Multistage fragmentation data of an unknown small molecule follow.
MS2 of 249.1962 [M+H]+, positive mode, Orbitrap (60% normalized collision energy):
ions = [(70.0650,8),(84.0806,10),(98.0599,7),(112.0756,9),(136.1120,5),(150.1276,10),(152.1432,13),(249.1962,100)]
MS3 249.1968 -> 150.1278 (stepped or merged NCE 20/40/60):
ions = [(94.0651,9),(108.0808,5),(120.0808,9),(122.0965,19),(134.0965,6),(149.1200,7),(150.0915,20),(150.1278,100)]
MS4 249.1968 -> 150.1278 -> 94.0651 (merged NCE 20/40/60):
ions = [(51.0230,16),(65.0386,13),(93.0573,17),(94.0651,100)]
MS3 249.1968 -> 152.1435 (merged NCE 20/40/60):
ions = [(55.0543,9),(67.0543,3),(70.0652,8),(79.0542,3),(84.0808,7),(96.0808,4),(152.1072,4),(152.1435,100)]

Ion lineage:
C15H25N2O+ -(C5H9NO)-> C10H16N+ -(C4H8)-> C6H8N+
C15H25N2O+ -(C5H7NO)-> C10H18N+
Q: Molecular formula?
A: C15H24N2O
Q: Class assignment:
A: Matrine alkaloids
Q: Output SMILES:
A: N12CCCC3CN4C(=O)CCCC4C(CCC1)C32
Q: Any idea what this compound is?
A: Sophoridine
